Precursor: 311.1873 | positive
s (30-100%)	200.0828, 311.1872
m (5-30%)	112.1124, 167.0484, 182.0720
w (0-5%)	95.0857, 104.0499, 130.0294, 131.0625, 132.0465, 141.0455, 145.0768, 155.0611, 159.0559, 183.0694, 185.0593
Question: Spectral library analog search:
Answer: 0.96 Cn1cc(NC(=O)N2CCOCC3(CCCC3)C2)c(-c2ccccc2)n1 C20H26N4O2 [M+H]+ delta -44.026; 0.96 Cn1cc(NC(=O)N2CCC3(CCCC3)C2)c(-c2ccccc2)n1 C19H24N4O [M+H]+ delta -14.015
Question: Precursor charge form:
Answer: [M+H]+
Question: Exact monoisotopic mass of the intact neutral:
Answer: 310.1794
Question: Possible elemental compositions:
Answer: C18H22N4O (+2.1 ppm), C16H27N2O2P (-3.2 ppm), C10H26N6O3S (+4.2 ppm); 24 CHNOPSFCl formulas within 10 ppm
Question: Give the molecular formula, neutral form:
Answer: C18H22N4O
Question: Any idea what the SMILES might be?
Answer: Cn1cc(NC(=O)N2CCC3(CCC3)C2)c(-c2ccccc2)n1
Question: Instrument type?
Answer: Bruker timsTOF Pro 2
Question: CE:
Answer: 20/40/60 eV combined
Question: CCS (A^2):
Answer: 182.5
